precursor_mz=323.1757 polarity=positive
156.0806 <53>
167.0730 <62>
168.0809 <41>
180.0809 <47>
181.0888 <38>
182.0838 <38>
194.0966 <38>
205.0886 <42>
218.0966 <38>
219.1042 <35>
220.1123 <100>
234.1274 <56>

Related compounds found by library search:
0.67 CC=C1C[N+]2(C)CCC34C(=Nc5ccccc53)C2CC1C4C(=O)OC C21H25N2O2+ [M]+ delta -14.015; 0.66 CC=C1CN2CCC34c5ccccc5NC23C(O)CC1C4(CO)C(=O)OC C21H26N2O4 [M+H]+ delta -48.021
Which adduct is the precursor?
[M+H]+
Exact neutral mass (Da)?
322.1681
Formula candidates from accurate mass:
C12H24ClFN6O (0.0 ppm), C20H22N2O2 (+0.9 ppm), C12H26N4O4S (+2.9 ppm); 16 CHNOPSFCl formulas within 5 ppm
What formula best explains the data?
C20H22N2O2
Count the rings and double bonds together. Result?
11
Superclass/class:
Alkaloids and derivatives / Akuammilan and related alkaloids
Classification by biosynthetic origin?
Alkaloids; Tryptophan alkaloids
Substance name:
Strictamine
What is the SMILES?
CC=C1CN2CCC34C(=Nc5ccccc53)C2CC1C4C(=O)OC
Instrument:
Orbitrap ID-X
Which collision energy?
NCE 60%
